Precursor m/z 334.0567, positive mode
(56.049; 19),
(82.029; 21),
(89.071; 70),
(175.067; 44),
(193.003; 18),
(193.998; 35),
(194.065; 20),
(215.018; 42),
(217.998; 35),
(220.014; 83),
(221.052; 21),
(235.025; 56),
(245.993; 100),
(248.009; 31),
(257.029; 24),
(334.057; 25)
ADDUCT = [M+H]+
NEUTRAL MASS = 333.0492
FORMULA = C13H11ClF3N3O2
SMILES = Cn1c(Nc2ccc(Cl)c(C(F)(F)F)c2)cc(=O)n(C)c1=O
NAME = 6-[4-chloro-3-(trifluoromethyl)anilino]-1,3-dimethyl-2,4(1H,3H)-pyrimidinedione
INSTRUMENT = Orbitrap ID-X
COLLISION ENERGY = NCE 60%
